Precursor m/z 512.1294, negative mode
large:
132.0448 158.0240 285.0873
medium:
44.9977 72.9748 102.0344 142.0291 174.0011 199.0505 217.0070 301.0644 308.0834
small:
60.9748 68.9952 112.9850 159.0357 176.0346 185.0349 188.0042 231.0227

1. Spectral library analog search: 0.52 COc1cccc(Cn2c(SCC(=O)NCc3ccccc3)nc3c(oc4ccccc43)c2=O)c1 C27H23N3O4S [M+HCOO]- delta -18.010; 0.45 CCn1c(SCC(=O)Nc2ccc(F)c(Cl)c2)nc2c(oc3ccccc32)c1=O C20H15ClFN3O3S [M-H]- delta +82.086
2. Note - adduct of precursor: [M+HCOO]-
3. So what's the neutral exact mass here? 467.1315
4. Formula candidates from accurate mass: C24H22FN3O4S (-0.7 ppm), C15H22FN5O11 (+2.6 ppm), C17H24F6NO5P (+3.4 ppm), C23H21N3O8 (-3.6 ppm), C20H21F3N5O3P (-4.7 ppm); 153 CHNOPSFCl formulas within 5 ppm
5. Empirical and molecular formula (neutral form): C24H22FN3O4S
6. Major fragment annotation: 301.0644 C15H13N2O3S-, 217.0070 C10H5N2O2S-, 199.0505 C11H7N2O2-, 185.0349 C10H5N2O2-, 132.0448 C8H6NO-, 102.0344 C7H4N-, 72.9748 C2HOS-
7. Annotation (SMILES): O=C(CSc1nc2c(oc3ccccc32)c(=O)n1CC1CCCO1)NCc1ccc(F)cc1
8. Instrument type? Orbitrap ID-X
9. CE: NCE 60%
